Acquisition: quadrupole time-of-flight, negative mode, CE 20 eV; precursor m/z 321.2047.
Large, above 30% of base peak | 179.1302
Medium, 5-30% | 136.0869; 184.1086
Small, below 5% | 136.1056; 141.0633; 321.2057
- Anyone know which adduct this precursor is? [M-H]-
- What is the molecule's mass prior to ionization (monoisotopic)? 322.2117
- Which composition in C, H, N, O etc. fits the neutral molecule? C15H26N6O2
- Assign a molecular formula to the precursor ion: C15H25N6O2-
- Main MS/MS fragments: 184.1086 C8H14N3O2-, 179.1302 C9H15N4-, 136.0869 C7H10N3-
- SMILES: CC(NC(=O)N1CCn2c(C(C)C)nnc2C1C)C(=O)N(C)C
